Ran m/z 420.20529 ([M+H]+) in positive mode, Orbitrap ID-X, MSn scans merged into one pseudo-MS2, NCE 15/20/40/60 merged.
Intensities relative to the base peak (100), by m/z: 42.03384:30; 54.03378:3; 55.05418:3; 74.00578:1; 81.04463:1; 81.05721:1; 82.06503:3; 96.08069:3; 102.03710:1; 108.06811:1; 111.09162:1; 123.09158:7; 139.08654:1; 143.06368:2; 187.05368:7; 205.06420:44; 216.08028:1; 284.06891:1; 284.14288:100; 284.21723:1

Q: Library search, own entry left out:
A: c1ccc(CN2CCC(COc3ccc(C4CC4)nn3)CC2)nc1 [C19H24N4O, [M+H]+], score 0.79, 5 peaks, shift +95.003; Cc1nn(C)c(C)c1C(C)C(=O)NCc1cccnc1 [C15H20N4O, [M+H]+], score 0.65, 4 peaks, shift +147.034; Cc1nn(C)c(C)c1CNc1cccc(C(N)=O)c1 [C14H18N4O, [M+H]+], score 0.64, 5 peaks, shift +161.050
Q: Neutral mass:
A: 419.1991
Q: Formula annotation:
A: C20H29N5O3S
Q: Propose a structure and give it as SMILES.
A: CC(C)c1nc(S(=O)(=O)N2CCC(COc3cc4c(nn3)CCC4)CC2)cn1C
